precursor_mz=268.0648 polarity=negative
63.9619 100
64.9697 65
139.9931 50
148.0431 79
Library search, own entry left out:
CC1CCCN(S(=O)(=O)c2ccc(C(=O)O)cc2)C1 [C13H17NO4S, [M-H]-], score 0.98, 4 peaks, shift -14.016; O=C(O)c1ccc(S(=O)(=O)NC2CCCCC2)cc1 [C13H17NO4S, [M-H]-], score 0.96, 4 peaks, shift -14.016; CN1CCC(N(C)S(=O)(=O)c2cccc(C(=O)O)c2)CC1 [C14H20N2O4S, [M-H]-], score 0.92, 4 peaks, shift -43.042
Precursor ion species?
[M-H]-
Which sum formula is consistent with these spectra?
C12H15NO4S
For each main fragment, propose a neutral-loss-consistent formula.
148.0431 C5H10NO2S-, 139.9931 C6H4O2S-, 64.9697 HO2S-, 63.9619 O2S-
Identify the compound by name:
4-(piperidine-1-sulfonyl)benzoic acid
Proposed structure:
O=C(O)c1ccc(S(=O)(=O)N2CCCCC2)cc1
Instrument:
Orbitrap ID-X
CE:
60% (normalized)
